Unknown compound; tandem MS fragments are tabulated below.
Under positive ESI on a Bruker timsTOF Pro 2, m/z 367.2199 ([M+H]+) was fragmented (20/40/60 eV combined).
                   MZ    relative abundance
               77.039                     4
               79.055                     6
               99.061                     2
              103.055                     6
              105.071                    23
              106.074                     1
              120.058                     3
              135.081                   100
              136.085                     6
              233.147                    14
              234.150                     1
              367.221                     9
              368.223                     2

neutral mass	366.2119
precursor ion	C20H29F2N2O2+
fragments	233.147 C11H19F2N2O+
formula	C20H28F2N2O2
rdbe	7
groups	amide, methoxy, tertiary amine, benzene ring, piperazine
smiles	c1ccc(C(C)N2CCN(C(=O)C3(C(F)F)CCCC3)CC2)c(OC)c1
name	1-[1-(difluoromethyl)cyclopentanecarbonyl]-4-[1-(2-methoxyphenyl)ethyl]piperazine
